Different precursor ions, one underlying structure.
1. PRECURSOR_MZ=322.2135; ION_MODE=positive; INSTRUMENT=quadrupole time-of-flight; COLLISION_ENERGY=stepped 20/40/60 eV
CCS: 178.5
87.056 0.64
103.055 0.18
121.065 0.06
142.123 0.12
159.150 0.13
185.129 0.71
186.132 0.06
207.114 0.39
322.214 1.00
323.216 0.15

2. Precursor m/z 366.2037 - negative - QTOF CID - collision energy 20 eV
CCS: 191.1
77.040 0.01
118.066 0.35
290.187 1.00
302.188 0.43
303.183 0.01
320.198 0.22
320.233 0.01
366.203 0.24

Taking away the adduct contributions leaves 321.2062 from 322.2135 as [M+H]+, 321.2055 from 366.2037 as [M+HCOO]-.
formula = C17H27N3O3
fragments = from the [M+H]+ precursor, 207.114 C11H15N2O2+; 185.129 C9H17N2O2+; 159.150 C8H19N2O+; 103.055 C8H7+; 87.056 C3H7N2O+
name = 3-[2-(2,2-dimethylmorpholin-4-yl)ethyl]-1-(2-hydroxy-1-phenylethyl)urea
smiles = c1cccc(C(CO)NC(=O)NCCN2CCOC(C)(C)C2)c1
